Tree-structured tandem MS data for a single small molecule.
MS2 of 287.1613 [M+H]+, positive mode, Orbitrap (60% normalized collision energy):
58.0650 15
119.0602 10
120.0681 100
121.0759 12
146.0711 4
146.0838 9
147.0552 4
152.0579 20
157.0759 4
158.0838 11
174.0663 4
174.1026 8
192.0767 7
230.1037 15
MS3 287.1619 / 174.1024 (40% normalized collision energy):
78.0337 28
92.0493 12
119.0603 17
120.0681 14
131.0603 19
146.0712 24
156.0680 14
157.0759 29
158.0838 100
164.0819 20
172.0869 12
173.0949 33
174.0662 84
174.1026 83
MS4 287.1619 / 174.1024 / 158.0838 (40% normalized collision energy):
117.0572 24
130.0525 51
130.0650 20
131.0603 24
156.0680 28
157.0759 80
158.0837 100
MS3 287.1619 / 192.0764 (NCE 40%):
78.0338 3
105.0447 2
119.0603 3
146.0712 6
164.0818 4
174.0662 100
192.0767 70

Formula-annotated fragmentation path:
C14H19N6O+, minus C4H7N3O gives C10H12N3+, minus H2N gives C10H10N2+
Question: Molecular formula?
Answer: C14H18N6O
Question: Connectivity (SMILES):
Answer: CN1CCN(c2cc(C(=O)Nc3cn[nH]c3)ccn2)CC1
